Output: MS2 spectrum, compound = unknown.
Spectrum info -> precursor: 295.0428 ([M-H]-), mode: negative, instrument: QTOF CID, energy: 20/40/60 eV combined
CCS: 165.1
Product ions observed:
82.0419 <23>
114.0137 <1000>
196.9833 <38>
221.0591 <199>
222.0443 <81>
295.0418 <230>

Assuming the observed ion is [M-H]-, M is 295.0428 + 1.0073 = 296.0501 Da.
Formula: C12H13ClN4OS, +0.7 ppm, RDBE 8 (one of 64 candidates at 10 ppm).
Assign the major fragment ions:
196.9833 C9H6ClOS-, loss of C3H6N4
114.0137 C3H4N3S-, loss of C9H8ClNO
Fragment-to-structure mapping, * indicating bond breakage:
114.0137 *Sc1ncnn1C
In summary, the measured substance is Cc1ccc(Cl)cc1NC(=O)CSc1ncnn1C, of composition C12H13ClN4OS.
